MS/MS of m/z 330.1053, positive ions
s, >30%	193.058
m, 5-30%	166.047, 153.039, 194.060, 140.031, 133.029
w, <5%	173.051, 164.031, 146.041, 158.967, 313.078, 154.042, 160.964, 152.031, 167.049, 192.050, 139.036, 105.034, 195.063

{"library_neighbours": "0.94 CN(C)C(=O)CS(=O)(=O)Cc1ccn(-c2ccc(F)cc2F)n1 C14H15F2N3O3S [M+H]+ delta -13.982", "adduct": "[M+H]+", "formula": "C17H13F2N3O2", "smiles": "NC(=O)c1ccccc1OCc1ccn(-c2ccc(F)cc2F)n1", "instrument": "Bruker timsTOF Pro 2", "collision_energy": "40 eV", "ccs": "168.5"}
